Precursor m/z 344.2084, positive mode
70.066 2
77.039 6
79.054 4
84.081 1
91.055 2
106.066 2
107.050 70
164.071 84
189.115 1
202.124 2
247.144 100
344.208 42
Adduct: [M+H]+
Formula: C18H25N5O2
Smiles: Cc1nc(C)n(CC2CCCN2Cc2cccc(OCC(N)=O)c2)n1
Instrument: Bruker timsTOF Pro 2
Collision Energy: 20/40/60 eV combined
Ccs: 178.2
